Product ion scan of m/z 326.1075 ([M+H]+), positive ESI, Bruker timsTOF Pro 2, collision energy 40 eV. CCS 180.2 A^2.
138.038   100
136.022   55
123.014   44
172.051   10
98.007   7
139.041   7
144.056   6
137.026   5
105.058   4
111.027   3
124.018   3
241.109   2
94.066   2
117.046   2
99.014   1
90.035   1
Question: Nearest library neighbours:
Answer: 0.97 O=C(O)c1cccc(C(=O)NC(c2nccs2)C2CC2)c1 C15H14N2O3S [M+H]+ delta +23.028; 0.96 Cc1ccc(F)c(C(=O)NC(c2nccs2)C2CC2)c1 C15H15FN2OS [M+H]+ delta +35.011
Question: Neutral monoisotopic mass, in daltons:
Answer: 325.0997
Question: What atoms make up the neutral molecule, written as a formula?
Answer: C16H15N5OS
Question: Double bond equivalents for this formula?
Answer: 12
Question: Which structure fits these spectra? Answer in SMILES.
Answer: O=C(NC(c1nccs1)C1CC1)c1cccc(-n2cncn2)c1
